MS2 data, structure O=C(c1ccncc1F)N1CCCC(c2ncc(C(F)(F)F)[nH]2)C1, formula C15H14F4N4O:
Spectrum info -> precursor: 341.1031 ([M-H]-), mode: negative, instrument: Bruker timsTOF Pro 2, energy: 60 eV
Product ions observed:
m_z = [76.019,88.000,96.026,129.026,129.046,148.025,161.033,173.021,174.041,175.049,184.029,185.033,187.048,188.028,188.047,189.064,201.063,216.075,236.043,244.070];
ab = [336,460,854,95,52,1000,440,107,198,114,61,101,426,176,145,57,129,247,86,64];
CCS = 168.8
